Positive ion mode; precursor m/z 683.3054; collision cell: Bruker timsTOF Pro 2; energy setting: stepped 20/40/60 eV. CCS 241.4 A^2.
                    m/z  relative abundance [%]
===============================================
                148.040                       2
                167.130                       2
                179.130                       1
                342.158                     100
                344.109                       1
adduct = [2M+H]+
formula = C17H19N5O3
precursor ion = C34H39N10O6+
smiles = c1(C(C)C)nnc2n1CCN(C(=O)Cn1c(=O)oc3ccccc31)C2
